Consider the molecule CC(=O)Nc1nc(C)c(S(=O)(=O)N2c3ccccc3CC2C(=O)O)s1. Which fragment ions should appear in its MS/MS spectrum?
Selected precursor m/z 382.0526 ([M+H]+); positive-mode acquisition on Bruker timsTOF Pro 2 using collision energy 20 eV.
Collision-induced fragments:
m=163.0635 i=100, m=118.0656 i=53 C8H8N+, m=218.9899 i=43, m=382.0542 i=18 C15H16N3O5S2+, m=176.9794 i=12 C4H5N2O2S2+, m=220.9921 i=8, m=157.0436 i=6 C6H9N2OS+, m=336.0472 i=4 C14H14N3O3S2+
Collision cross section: 182.8
